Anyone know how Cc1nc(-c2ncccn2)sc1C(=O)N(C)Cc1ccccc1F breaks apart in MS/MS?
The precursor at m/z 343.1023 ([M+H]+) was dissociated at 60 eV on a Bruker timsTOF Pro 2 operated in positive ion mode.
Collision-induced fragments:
dominant (> 30 %): [109.045 [C7H6F+] 106.040]
intermediate (5–30 %): [136.009 [C6H4N2S+] 83.030 123.002 177.036 178.043 [C8H8N3S+] 124.009 [C5H4N2S+]]
CCS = 175.5
